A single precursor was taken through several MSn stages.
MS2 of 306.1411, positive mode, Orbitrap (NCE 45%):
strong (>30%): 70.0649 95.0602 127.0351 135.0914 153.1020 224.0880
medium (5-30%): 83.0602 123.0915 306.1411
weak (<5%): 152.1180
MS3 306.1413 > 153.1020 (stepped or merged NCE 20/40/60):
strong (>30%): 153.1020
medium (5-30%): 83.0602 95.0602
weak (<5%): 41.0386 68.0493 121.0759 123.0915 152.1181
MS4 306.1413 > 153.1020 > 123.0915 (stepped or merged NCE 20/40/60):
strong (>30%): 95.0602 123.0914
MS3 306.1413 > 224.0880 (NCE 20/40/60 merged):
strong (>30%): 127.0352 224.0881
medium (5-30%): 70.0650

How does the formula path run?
C16H18F2N3O+ -(C4H6N2)-> C12H12F2NO+
Adduct	[M+H]+
Formula	C16H17F2N3O
Smiles	C1(Cn2cc(C)cn2)CN(C(=O)Cc2ccc(F)cc2F)C1
Name	2-(2,4-difluorophenyl)-1-{3-[(4-methyl-1H-pyrazol-1-yl)methyl]azetidin-1-yl}ethan-1-one
